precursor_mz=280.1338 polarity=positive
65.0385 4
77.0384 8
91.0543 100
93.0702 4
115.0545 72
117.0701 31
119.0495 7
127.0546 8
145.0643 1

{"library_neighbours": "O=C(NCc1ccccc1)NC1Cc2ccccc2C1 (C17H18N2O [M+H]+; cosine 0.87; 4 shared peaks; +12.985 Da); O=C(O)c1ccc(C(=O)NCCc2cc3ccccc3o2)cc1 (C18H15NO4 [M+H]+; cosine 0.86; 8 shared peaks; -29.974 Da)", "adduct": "[M+H]+", "candidate_formulas": "C11H17N7S (-0.3 ppm), C13H20F3NS (-1.2 ppm), C15H18FNO3 (-2.0 ppm), C18H17NO2 (+2.1 ppm), C8H18FN7OS (-4.4 ppm); 19 CHNOPSFCl formulas within 10 ppm", "formula": "C18H17NO2", "rdbe": "11", "name": "N-[2-(1-benzofuran-2-yl)ethyl]-2-methylbenzamide", "smiles": "Cc1ccccc1C(=O)NCCc1cc2ccccc2o1", "instrument": "Bruker timsTOF Pro 2", "collision_energy": "60 eV", "ccs": "164.6"}
